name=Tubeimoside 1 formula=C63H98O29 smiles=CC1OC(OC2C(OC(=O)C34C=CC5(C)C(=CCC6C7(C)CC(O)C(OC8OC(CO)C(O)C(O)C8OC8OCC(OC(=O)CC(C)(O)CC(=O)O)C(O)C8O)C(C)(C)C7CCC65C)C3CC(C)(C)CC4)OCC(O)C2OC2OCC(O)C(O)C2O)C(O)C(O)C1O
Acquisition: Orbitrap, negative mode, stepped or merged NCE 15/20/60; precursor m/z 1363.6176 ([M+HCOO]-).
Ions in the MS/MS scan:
Masse 487.3421 Int. 100; Masse 71.0132 Int. 97 [C3H3O2-]
Masse 85.0288 Int. 82 [C4H5O2-]; Masse 131.0341 Int. 72 [C5H7O4-]
Masse 113.0236 Int. 66 [C5H5O3-]; Masse 101.0238 Int. 58 [C4H5O3-]
Masse 89.0238 Int. 53 [C3H5O3-]; Masse 125.0239 Int. 42 [C6H5O3-]
Masse 87.0082 Int. 39 [C3H3O3-]; Masse 439.3209 Int. 37
Masse 73.0288 Int. 27 [C3H5O2-]; Masse 59.0133 Int. 25 [C2H3O2-]
Masse 191.0556 Int. 21 [C7H11O6-]
